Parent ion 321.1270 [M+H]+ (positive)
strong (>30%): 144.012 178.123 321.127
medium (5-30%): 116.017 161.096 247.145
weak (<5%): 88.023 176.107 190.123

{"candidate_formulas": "C16H20N2O3S (+0.8 ppm), C17H13FN6 (+3.6 ppm), C9H17FN8O2S (+5.6 ppm), C10H22F2N2O5S (-6.3 ppm), C12H22ClN4O2P (+8.9 ppm); 55 CHNOPSFCl formulas within 10 ppm", "formula": "C16H20N2O3S", "groups": "amide; lactam; methoxy; thioether; benzene ring; pyrrolidine", "smiles": "COc1cccc(C2CCCN2C(=O)CN2CSCC2=O)c1", "instrument": "Bruker timsTOF Pro 2", "collision_energy": "20 eV", "ccs": "169.6"}
